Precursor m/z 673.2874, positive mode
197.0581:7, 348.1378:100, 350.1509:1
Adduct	[2M+Na]+
Formula	C17H21F2NO3
Fragments	348.1378 C17H21F2NNaO3+
Instrument	Bruker timsTOF Pro 2
Collision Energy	40 eV
Ccs	241.7
